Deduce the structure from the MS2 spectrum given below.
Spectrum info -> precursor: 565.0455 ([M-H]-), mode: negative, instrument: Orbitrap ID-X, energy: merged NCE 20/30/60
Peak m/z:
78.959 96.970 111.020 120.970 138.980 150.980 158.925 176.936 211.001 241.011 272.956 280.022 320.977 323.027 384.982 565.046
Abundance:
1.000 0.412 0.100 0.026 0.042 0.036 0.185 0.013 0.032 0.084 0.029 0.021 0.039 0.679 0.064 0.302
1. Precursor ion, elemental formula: C15H23N2O17P2-
2. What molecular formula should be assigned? C15H24N2O17P2
3. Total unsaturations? 6
4. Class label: Pyrimidine nucleotide sugars
5. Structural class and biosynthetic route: Carbohydrates; Aminosugars and aminoglycosides; Aminosugars
6. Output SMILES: OCC1OC(OP(=O)(O)OP(=O)(O)OCC2OC(n3ccc(=O)[nH]c3=O)C(O)C2O)C(O)C(O)C1O
7. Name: UDP-D-glucose
8. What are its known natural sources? Streptomyces hygroscopicus, Homo sapiens, Glycine max, Escherichia coli, among others
